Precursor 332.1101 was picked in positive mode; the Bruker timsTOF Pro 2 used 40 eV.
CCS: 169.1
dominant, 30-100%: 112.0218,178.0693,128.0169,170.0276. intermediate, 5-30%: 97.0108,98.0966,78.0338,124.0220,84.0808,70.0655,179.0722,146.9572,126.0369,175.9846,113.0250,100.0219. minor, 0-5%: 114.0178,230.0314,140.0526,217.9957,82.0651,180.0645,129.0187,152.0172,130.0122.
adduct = [M+H]+
neutral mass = 331.1024
precursor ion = C13H22N3O3S2+
formula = C13H21N3O3S2
rdbe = 5
groups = amide, secondary amine, sulfonamide, pyrrolidine, thiophene
smiles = CNCC1CCCN1S(=O)(=O)c1ccc(CNC(C)=O)s1
